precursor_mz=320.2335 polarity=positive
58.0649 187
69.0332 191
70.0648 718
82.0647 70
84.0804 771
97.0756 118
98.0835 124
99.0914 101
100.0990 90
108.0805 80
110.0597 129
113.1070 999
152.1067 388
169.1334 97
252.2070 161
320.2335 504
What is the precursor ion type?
[M+H]+
Formula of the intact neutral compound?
C18H29N3O2
Q: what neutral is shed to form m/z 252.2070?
C4H4O
Hallmark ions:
84.0804 = tetrahydropyridinium (piperidine type)
What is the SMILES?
CN1CCN(CC#CCOC2CCN(C(=O)C3CC3)CC2)CC1
Instrument:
Orbitrap ID-X
Collision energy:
NCE 45
